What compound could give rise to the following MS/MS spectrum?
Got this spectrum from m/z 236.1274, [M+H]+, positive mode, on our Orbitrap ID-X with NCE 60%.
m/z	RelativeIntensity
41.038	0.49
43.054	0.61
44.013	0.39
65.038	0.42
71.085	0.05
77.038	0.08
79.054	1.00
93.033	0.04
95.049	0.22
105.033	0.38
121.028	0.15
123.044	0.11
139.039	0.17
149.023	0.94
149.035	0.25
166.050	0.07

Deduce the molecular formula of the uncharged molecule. C13H17NO3. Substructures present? carboxylic acid, amide, benzene ring. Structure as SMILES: C(=O)(O)c1ccc(C(=O)NCC(C)(C)C)cc1.
